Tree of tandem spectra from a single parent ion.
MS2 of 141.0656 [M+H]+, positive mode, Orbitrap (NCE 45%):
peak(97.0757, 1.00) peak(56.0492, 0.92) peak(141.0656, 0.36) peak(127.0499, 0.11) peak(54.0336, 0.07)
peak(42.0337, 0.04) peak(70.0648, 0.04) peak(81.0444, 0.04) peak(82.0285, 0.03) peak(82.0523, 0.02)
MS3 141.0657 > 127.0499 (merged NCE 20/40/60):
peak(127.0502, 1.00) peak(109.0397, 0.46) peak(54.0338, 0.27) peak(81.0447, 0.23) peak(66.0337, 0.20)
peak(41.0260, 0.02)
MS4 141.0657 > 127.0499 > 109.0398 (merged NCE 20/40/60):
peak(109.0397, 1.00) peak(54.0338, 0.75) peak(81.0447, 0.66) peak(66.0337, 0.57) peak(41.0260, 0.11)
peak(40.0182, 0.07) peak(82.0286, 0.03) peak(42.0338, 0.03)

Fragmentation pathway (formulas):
C6H9N2O2+ -(CH2)-> C5H7N2O2+ -(H2O)-> C5H5N2O+
1. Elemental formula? C6H8N2O2
2. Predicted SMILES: Cc1ncc(C(=O)O)n1C
